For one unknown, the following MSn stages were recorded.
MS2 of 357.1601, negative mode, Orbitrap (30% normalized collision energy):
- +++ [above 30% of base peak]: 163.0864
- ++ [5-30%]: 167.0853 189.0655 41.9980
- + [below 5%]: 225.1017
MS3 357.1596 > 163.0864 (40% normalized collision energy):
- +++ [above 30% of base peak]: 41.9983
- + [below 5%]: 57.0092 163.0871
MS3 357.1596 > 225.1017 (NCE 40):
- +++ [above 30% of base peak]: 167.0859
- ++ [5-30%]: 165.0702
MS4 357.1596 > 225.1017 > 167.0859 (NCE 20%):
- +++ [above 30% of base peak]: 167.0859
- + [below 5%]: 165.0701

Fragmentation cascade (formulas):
C23H21N2O2- -(C14H10O)-> C9H11N2O-
C23H21N2O2- -(C9H8O)-> C14H13N2O- -(CH2N2O)-> C13H11-
- How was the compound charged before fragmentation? [M-H]-
- Formula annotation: C23H22N2O2
- Classification: Diphenylmethanes
- Predicted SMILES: O=C(CCc1ccccc1)NNC(=O)C(c1ccccc1)c1ccccc1
